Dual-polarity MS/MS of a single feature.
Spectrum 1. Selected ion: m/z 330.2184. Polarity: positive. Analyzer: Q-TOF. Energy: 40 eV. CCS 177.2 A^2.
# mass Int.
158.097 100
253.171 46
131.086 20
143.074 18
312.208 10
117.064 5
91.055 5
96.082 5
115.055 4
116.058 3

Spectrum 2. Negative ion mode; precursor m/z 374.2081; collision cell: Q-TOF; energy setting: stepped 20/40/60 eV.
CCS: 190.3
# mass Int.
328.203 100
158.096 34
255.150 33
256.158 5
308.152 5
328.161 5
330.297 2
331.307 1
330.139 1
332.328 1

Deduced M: 329.2111 from 330.2184 as [M+H]+, 329.2099 from 374.2081 as [M+HCOO]-.
{"formula": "C19H27N3O2", "fragments": "from the [M+H]+ precursor, 312.208 C19H26N3O+; 253.171 C17H21N2+; 158.097 C11H12N+; 143.074 C10H9N+; 131.086 C10H11+", "smiles": "CNC(=O)CC1(O)CCCN(Cc2ccccc2C(C)(C)C#N)C1", "name": "2-(1-{[2-(1-cyano-1-methylethyl)phenyl]methyl}-3-hydroxypiperidin-3-yl)-N-methylacetamide"}
